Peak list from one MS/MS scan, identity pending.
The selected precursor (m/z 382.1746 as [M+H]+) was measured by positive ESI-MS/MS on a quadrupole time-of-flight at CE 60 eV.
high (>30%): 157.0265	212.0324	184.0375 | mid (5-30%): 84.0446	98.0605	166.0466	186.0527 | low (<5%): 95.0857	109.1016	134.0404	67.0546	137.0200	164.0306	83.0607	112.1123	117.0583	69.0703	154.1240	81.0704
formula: C19H22F3N3O2
rdbe: 9
groups: amide, lactam, benzene ring, indole, trifluoromethyl
smiles: CC(C)(C)C1NC(=O)CCC1NC(=O)c1cc2ccc(C(F)(F)F)cc2[nH]1
